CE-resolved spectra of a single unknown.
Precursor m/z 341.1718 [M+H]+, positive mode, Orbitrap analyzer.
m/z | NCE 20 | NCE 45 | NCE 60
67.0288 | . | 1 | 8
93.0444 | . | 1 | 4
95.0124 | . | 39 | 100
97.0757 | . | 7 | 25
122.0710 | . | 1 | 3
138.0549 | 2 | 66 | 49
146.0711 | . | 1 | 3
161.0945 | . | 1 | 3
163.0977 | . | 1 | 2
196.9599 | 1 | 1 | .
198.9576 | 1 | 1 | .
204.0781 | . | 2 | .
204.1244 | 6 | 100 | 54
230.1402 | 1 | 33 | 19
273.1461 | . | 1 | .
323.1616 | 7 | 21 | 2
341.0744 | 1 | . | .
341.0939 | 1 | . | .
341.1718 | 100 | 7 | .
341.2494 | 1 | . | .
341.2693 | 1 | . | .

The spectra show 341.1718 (C17H21N6O2+) as the strongest signal at low energy, with 95.0124 (C5H3O2+) taking its place at high energy.
fragments: 323.1616 C17H19N6O+; 230.1402 C12H16N5+; 204.1244 C10H14N5+; 138.0549 C7H8NO2+; 97.0757 C5H9N2+; 95.0124 C5H3O2+
formula: C17H20N6O2
smiles: Cc1cc(C)n(-c2cc(NCCNC(=O)c3ccco3)nc(C)n2)n1
